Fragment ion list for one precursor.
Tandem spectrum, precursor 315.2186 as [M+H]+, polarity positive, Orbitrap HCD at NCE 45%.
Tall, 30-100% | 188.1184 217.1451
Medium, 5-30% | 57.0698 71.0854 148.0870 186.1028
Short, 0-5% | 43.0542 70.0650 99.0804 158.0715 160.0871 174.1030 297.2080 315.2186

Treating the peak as [M+H]+ leaves a neutral of 315.2186 - 1.0073 = 314.2113 Da.
Filtering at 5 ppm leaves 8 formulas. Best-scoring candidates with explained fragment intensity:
C15H27FN4O2 -1.5 ppm, 20%
C18H26N4O +2.1 ppm, 100%
C16H31N2O2P -3.2 ppm, 20%
C8H24F2N10O +3.4 ppm, 92%
The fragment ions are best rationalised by C18H26N4O (delta +2.1 ppm, RDBE 8).
Peak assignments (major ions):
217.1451 C12H17N4+, loss of C6H10O
188.1184 C11H14N3+, loss of C7H13NO
186.1028 C11H12N3+, loss of C7H15NO
160.0871 C9H10N3+, loss of C9H17NO
148.0870 C8H10N3+, loss of C10H17NO
71.0854 C5H11+, loss of C13H16N4O
57.0698 C4H9+, loss of C14H18N4O; butyl cation
Here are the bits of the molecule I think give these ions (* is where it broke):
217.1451 *N1CCC(c2nc3cccnc3n2CC)C1
160.0871 *C(*)c1nc2cccnc2n1CC
148.0870 *c1nc2cccnc2n1CC
71.0854 *CC(C)(C)C
Matched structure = 1-(3-{3-ETHYL-3H-IMIDAZO[4,5-B]PYRIDIN-2-YL}PYRROLIDIN-1-YL)-3,3-DIMETHYLBUTAN-1-ONE, C18H26N4O, CCn1c(C2CCN(C(=O)CC(C)(C)C)C2)nc2cccnc21
